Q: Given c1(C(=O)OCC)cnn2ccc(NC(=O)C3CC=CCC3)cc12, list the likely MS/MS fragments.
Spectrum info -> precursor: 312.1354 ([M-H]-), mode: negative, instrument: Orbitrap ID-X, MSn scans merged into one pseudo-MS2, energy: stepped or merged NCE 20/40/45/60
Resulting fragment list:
{312.1339, 100}(C17H18N3O3-) {204.0770, 49}(C10H10N3O2-) {176.0458, 5}(C8H6N3O2-) {175.0380, 6}(C8H5N3O2-) {132.0562, 46}(C7H6N3-) {131.0483, 42}(C7H5N3-) {130.0405, 20}(C7H4N3-) {105.0328, 7} {104.0376, 15} {89.0142, 10} {65.0142, 9} {64.0189, 12}(C4H2N-)
